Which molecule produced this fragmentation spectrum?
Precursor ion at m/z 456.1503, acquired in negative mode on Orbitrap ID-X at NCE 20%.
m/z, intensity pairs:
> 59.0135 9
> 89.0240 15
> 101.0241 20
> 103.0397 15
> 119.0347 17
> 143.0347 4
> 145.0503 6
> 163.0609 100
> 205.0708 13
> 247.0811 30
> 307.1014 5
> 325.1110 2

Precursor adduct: [M-H]-
Loss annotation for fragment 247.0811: C10H11NO4
Which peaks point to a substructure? 59.0135 = acetate or sugar cross-ring ion
Elemental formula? C20H27NO11
Anyone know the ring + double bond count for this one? 8
Anyone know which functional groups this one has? phenol; alcohol; nitrile; glycoside; benzene ring
Inferred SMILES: CC1OC(OC2C(OC(C#N)c3ccc(O)cc3)OC(CO)C(O)C2O)C(O)C(O)C1O
